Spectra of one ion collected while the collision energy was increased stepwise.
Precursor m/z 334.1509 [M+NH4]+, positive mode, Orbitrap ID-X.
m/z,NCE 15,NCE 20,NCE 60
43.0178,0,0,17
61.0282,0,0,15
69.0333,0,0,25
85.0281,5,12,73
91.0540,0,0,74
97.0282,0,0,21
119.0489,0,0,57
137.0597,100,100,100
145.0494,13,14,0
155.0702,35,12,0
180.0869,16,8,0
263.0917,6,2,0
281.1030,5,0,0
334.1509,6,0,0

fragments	155.0702 C8H11O3+, 145.0494 C6H9O4+, 137.0597 C8H9O2+, 119.0489 C8H7O+, 97.0282 C5H5O2+, 91.0540 C7H7+, 85.0281 C4H5O2+, 69.0333 C4H5O+
formula	C14H20O8
np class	Shikimates and Phenylpropanoids / Phenylethanoids (C6-C2)
name	2-Hydroxy-4-(2-hydroxyethyl)phenyl-beta-D-glucopyranoside
smiles	OCCc1ccc(OC2OC(CO)C(O)C(O)C2O)c(O)c1
